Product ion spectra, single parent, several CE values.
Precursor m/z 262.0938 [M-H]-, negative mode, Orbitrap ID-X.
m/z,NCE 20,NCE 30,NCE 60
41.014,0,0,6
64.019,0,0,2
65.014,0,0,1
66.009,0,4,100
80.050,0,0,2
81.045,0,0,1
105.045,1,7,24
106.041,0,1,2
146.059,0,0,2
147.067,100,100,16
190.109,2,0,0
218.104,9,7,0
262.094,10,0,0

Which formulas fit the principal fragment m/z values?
147.067 C7H7N4-
Provide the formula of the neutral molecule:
C11H13N5O3
What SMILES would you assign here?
Cc1cc(C)n2nc(C(=O)N(C)CC(=O)O)nc2n1
